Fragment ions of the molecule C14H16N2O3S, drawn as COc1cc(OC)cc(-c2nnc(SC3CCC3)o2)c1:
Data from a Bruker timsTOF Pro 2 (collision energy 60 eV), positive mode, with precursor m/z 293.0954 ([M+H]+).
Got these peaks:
77.039:422 79.018:225 92.026:154 94.042:181 107.014:450 107.050:143 122.037:999 137.061:188
Collision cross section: 170.3
